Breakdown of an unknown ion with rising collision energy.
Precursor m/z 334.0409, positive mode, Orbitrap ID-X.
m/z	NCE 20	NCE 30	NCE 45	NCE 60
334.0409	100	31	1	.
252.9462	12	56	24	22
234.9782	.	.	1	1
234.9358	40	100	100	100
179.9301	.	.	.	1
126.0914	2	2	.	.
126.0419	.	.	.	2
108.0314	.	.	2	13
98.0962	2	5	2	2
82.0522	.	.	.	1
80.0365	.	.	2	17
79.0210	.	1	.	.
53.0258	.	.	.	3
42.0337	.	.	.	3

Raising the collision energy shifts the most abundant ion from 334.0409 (C11H17IN3O+) to 234.9358 (C5H4IN2O+).
Q: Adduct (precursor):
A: [M+H]+
Q: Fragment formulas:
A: 234.9358 C5H4IN2O+, 108.0314 C5H4N2O+, 80.0365 C4H4N2+
Q: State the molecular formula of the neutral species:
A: C11H16IN3O
Q: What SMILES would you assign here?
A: CC1CCCN(C(=O)c2nn(C)cc2I)C1
